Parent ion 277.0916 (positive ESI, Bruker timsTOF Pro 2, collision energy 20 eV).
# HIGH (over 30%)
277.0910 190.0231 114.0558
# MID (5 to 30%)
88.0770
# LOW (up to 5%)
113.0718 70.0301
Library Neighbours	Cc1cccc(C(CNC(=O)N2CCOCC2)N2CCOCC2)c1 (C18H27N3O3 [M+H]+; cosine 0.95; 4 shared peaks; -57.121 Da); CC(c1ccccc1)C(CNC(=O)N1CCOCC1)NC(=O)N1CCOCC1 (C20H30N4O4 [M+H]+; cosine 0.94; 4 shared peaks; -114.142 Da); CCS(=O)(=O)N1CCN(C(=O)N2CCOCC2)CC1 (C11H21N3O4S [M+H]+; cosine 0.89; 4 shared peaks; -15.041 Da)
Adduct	[M+H]+
Formula	C10H11F3N4O2
Smiles	O=C(Nc1ccc(C(F)(F)F)nn1)N1CCOCC1
Name	N-[6-(trifluoromethyl)pyridazin-3-yl]morpholine-4-carboxamide
